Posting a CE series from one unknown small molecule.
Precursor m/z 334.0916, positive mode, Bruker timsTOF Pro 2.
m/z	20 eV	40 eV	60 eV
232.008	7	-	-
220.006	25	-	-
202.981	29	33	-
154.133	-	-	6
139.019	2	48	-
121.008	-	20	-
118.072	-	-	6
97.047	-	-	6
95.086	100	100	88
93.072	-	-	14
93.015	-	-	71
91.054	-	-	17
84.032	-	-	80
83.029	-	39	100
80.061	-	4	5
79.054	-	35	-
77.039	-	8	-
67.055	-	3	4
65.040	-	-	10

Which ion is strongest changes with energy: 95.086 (C7H11+) at the low end, 83.029 (C5H4F+) at the high end.
ADDUCT	[M+H]+
FORMULA	C14H17F2NO4S
NAME	3-fluoro-4-{[(3-fluorocyclohexyl)methyl]sulfamoyl}benzoic acid
SMILES	O=C(O)c1ccc(S(=O)(=O)NCC2CCCC(F)C2)c(F)c1
